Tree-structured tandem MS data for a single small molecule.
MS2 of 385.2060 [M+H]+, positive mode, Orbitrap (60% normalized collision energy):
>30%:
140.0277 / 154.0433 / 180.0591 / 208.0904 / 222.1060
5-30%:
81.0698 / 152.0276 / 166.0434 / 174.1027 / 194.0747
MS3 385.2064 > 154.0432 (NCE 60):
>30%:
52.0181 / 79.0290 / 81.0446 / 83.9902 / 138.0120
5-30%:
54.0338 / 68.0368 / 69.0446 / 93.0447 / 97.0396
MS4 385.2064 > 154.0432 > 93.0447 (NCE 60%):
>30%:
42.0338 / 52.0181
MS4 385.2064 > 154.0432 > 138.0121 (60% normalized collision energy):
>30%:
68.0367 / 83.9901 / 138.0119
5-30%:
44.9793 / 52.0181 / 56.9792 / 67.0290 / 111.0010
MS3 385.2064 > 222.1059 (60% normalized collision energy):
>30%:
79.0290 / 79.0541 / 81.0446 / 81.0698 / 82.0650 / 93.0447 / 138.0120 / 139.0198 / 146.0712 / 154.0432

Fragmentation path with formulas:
C21H29N4OS+ -(C15H21NO)-> C6H8N3S+ -(CH3NS)-> C5H5N2+
C21H29N4OS+ -(C15H21NO)-> C6H8N3S+ -(CH4)-> C5H4N3S+
C21H29N4OS+ -(C10H13NO)-> C11H16N3S+
formula	C21H28N4OS
name	N-(2-ethyl-6-methylphenyl)-2-((3-(3-methylpiperidin-1-yl)pyrazin-2-yl)thio)acetamide
smiles	CCc1cccc(C)c1NC(=O)CSc1nccnc1N1CCCC(C)C1
